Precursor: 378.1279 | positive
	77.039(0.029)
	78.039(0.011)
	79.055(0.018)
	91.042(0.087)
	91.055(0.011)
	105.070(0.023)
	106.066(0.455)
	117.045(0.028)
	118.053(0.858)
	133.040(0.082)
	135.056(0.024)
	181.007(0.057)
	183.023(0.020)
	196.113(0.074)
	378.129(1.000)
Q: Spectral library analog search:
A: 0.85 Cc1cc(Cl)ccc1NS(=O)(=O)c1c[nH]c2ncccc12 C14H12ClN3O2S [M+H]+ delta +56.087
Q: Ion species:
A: [M+H]+
Q: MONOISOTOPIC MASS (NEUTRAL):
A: 377.1198
Q: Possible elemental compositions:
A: C21H19N3O2S (+2.2 ppm), C12H22F3N3O5S (-6.9 ppm), C12H26F2N3O2PS2 (+9.0 ppm); 117 CHNOPSFCl formulas within 10 ppm
Q: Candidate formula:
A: C21H19N3O2S
Q: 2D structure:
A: O=S(=O)(c1c[nH]c2ncccc12)N(CCc1ccccc1)c1ccccc1
Q: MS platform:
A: Bruker timsTOF Pro 2
Q: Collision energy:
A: 20/40/60 eV combined
Q: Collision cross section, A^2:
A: 187.1
